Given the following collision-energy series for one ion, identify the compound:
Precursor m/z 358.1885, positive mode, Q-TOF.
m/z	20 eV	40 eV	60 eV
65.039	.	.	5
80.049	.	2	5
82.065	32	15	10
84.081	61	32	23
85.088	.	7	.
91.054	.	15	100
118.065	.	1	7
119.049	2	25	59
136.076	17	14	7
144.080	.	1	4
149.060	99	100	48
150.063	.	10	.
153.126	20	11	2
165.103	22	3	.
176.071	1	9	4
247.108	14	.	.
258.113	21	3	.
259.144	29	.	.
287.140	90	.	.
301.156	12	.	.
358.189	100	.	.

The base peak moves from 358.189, C18H24N5O3+, at the lowest energy to 91.054, C7H7+, at the highest.
- Which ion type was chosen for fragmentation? [M+H]+
- Which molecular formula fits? C18H23N5O3
- Report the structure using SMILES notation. Cc1c(C(=O)NC(C)c2ccc3c(c2)OCO3)nnn1C1CCNCC1
